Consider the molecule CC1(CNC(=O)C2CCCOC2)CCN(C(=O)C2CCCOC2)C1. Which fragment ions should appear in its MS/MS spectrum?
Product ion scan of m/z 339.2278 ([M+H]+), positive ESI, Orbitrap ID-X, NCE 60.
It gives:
[43.0177] 263 C2H3O+
[57.0696] 435 C4H9+
[67.0539] 722 C5H7+
[70.0648] 236 C4H8N+
[85.0644] 692 C5H9O+
[98.0960] 999 C6H12N+
[115.1226] 533 C6H15N2+
[227.1754] 337 C12H23N2O2+
